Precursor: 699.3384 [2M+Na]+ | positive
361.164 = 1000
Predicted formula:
C19H22N4O2
Identify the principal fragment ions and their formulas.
361.164 C19H22N4NaO2+
Which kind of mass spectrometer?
Bruker timsTOF Pro 2
Which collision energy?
40 eV
CCS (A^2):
263.2
